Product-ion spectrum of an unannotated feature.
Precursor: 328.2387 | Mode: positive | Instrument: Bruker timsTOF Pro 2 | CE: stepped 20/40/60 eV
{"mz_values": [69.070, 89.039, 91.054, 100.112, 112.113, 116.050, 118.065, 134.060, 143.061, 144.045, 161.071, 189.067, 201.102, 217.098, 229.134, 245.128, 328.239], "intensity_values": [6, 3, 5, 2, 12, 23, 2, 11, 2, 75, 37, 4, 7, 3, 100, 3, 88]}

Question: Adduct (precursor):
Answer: [M+H]+
Question: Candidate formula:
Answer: C20H29N3O
Question: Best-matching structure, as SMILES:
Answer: CC(C)(CCN1CCCCCC1)NC(=O)c1cccc(CC#N)c1
